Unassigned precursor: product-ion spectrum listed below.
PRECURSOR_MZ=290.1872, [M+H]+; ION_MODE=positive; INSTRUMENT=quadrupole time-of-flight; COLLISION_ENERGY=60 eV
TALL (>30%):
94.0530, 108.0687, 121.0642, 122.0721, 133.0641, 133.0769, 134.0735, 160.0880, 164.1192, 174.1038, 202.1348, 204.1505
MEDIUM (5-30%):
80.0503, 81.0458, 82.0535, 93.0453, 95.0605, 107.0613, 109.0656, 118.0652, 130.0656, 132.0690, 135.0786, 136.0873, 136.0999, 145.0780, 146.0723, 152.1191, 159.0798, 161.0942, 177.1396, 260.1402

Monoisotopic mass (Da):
289.1790
Which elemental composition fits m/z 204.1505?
C12H18N3+
Write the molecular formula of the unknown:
C16H23N3O2
What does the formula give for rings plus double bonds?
7
Notes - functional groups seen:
carboxylic acid, aniline nitrogen, pyrrolidine, pyrimidine
SMILES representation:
CCCCc1cc(N2CC(C(=O)O)C(C3CC3)C2)ncn1
Identify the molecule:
rac-(3R,4R)-1-(6-butylpyrimidin-4-yl)-4-cyclopropylpyrrolidine-3-carboxylic acid
